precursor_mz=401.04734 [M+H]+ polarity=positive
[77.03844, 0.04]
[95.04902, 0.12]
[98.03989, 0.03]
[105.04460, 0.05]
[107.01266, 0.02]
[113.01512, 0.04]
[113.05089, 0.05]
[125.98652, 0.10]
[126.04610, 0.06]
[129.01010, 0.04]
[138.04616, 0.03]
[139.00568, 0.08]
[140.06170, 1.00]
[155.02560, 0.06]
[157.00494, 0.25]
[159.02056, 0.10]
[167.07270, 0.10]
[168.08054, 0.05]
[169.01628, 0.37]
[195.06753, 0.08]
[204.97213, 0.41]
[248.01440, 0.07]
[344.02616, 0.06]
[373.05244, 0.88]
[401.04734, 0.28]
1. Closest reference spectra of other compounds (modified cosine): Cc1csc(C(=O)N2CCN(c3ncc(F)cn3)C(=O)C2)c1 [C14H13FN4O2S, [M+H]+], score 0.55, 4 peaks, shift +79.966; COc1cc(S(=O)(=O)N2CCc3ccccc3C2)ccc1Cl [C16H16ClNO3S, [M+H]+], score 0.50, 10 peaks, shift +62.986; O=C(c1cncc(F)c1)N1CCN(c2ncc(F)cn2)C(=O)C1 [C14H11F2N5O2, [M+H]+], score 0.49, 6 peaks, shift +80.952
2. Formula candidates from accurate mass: C15H14ClFN4O4S (-1.9 ppm), C11H7ClF6N8 (+3.6 ppm), C9H17F4N4O3PS2 (-3.8 ppm); 133 CHNOPSFCl formulas within 5 ppm
3. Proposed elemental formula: C15H14ClFN4O4S
4. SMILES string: COc1ccc(S(=O)(=O)N2CCN(c3ncc(F)cn3)C(=O)C2)cc1Cl
5. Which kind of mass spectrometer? Orbitrap ID-X
6. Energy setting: stepped or merged NCE 20/30/60
